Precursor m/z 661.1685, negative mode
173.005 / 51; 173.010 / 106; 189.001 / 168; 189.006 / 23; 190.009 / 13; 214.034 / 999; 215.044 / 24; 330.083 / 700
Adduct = [2M-H]-
Formula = C14H18FNO5S
Precursor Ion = C28H35F2N2O10S2-
Fragments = 214.034 C9H9FNO2S-
Groups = carboxylic acid, sulfonamide, benzene ring, morpholine, aryl fluoride
Smiles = Cc1ccc(S(=O)(=O)N2CC(C)(C)OCC2C(=O)O)cc1F
Instrument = Bruker timsTOF Pro 2
Collision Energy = 40 eV
Ccs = 235.0
